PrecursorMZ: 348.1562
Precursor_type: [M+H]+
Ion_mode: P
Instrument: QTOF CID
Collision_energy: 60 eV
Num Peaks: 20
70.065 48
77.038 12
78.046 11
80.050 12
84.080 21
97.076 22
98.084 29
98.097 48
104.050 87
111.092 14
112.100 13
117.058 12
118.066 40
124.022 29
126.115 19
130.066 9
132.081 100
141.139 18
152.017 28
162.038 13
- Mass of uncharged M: 347.1479
- Looking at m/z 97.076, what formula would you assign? C5H9N2+
- Composition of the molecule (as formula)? C15H23F2N3O2S
- SMILES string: CC(CNc1ccccc1S(=O)(=O)C(F)F)N1CCN(C)CC1
